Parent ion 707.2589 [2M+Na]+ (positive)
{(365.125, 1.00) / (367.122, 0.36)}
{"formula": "C16H23ClN2O4", "instrument": "Bruker timsTOF Pro 2", "collision_energy": "20 eV", "ccs": "271.8"}
